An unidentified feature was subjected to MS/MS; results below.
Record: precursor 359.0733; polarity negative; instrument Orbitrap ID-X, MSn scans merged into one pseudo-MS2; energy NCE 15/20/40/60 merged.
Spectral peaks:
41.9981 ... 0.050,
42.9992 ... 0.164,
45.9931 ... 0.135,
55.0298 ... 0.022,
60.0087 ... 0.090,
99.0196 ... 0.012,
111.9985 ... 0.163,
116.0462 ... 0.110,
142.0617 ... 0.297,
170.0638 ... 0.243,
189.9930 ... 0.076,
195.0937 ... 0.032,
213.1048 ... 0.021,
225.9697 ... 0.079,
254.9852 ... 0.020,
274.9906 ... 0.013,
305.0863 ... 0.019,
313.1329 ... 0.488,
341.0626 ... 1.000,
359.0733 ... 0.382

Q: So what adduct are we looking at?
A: [M-H]-
Q: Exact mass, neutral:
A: 360.0815
Q: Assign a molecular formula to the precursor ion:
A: C14H18BCl2N2O4-
Q: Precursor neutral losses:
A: H2O (water) to 341.0626
Q: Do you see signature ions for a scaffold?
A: 41.9981 = cyanate
Q: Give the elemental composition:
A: C14H19BCl2N2O4
Q: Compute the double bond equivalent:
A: 6
Q: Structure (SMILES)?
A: CC(C)CC(NC(=O)CNC(=O)c1cc(Cl)ccc1Cl)B(O)O
Q: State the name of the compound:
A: Ixazomib
